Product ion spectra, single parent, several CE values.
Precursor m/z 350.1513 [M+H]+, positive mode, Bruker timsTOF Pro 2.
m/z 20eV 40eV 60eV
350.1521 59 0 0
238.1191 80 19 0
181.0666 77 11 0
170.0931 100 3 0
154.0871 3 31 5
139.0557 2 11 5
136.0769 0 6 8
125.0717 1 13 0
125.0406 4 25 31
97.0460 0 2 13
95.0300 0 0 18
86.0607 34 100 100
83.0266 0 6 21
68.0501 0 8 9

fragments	238.1191 C11H16N3O3+, 181.0666 C10H10FO2+, 139.0557 C8H8FO+, 125.0406 C7H6FO+, 97.0460 C6H6F+, 95.0300 C6H4F+, 86.0607 C4H8NO+
formula	C17H20FN3O4
smiles	Cc1noc(C2CC(O)CN2C(=O)CCCOc2ccccc2F)n1
